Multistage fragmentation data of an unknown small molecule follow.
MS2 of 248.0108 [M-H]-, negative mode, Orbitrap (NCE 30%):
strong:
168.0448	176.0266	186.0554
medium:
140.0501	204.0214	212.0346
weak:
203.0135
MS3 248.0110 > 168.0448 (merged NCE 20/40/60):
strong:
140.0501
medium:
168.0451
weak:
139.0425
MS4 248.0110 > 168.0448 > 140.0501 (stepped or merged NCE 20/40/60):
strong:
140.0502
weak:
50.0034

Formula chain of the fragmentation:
C12H7ClNO3- -(CHClO2)-> C11H6NO- -(CO)-> C10H6N-
- Best-fit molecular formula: C12H8ClNO3
- Any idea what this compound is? 1-(3-chlorophenyl)-6-oxo-1,6-dihydropyridine-3-carboxylic acid
- Output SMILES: c1cc(C(=O)O)cn(-c2cccc(Cl)c2)c1=O
